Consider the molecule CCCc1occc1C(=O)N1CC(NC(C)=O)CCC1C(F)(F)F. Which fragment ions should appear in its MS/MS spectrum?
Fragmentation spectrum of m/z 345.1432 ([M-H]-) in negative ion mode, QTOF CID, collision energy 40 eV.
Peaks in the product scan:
109.065: 51
185.049: 32
216.102: 38
226.087: 40
243.114: 65
246.100: 35
263.122: 100
296.099: 69
Collision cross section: 176.3
